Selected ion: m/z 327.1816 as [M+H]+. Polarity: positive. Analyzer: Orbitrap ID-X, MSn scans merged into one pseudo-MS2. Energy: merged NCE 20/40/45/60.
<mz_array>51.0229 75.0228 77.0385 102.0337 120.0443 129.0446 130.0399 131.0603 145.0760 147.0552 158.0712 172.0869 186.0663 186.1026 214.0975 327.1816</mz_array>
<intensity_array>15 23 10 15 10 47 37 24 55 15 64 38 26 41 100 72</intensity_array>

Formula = C18H22N4O2
Smiles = O=C(C1CN(c2cnc3ccccc3n2)CCO1)N1CCCCC1
